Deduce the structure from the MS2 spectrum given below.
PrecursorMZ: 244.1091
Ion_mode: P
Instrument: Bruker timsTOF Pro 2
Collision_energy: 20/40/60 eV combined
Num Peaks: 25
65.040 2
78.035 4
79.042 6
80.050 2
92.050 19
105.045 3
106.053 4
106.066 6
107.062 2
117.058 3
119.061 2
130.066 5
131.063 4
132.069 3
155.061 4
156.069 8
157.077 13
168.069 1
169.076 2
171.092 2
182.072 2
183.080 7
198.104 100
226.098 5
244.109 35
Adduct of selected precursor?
[M+H]+
What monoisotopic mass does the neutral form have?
243.1008
Looking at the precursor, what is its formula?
C13H14N3O2+
Dominant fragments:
226.098 C13H12N3O+; 198.104 C12H12N3+; 106.066 C7H8N+; 92.050 C6H6N+; 79.042 C5H5N+
What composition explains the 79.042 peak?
C5H5N+
Which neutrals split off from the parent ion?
H2O (water) to 226.098, CH2O2 (formic acid (or H2O + CO)) to 198.104
Composition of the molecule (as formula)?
C13H13N3O2
Ring/double-bond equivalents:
9
Present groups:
carboxylic acid, aniline nitrogen, pyridine
Which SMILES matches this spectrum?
CN(Cc1ccccn1)c1cccc(C(=O)O)n1
Putative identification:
6-{methyl[(pyridin-2-yl)methyl]amino}pyridine-2-carboxylic acid
